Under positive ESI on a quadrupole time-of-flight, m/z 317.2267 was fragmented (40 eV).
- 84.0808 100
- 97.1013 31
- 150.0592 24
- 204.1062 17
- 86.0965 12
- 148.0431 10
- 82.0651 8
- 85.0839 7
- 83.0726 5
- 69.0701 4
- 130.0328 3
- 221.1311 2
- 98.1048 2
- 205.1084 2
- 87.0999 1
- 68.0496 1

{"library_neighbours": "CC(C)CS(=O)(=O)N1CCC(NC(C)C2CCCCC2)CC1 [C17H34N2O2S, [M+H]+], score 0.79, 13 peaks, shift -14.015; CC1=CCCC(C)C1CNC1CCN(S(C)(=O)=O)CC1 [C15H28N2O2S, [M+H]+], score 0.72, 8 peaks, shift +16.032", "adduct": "[M+H]+", "neutral_mass": "316.2184", "formula": "C16H32N2O2S", "name": "N-(1-cyclopentylethyl)-1-(2-methylpropanesulfonyl)piperidin-4-amine", "smiles": "C1CC(NC(C)C2CCCC2)CCN1S(=O)(=O)CC(C)C"}
